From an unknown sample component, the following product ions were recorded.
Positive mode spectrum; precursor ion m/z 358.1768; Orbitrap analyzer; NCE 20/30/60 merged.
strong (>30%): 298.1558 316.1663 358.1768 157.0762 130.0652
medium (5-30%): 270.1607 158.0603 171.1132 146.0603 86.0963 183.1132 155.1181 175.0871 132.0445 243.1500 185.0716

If [M+H]+ is correct, the neutral compound is 358.1768 - 1.0073 = 357.1695 Da.
Of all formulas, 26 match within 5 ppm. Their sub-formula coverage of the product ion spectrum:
C12H23N9O2S -0.1 ppm, 91%
C19H23N3O4 +1.9 ppm, 100%
C17H25F2N3OS +2.5 ppm, 86%
C14H24ClN7O2 +4.3 ppm, 81%
C13H24N7O3P +4.8 ppm, 99%
Tie-break: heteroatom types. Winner C19H23N3O4 (+1.9 ppm, RDBE 10); runner-up C13H24N7O3P needs more element kinds.
Key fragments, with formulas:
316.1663 C17H22N3O3+, loss of ketene (C2H2O)
298.1558 C17H20N3O2+, loss of C2H4O2
270.1607 C16H20N3O+, loss of C3H4O3
171.1132 C8H15N2O2+, loss of C11H9NO2
158.0603 C10H8NO+, loss of C9H16N2O3
157.0762 C10H9N2+, loss of C9H15NO4
130.0652 C9H8N+, loss of C10H16N2O4
Fragment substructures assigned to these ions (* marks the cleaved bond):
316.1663 *N1c2ccccc2C2(O)CC3C(=O)NC(CC(C)C)C(=O)N3C12
298.1558 *N1c2ccccc2C2(*)CC3C(=O)NC(CC(C)C)C(=O)N3C12
171.1132 *C1C(=O)NC(CC(C)C)C(=O)N1*
Solution: Protubonine A (C19H23N3O4), SMILES CC(=O)N1c2ccccc2C2(O)CC3C(=O)NC(CC(C)C)C(=O)N3C12.
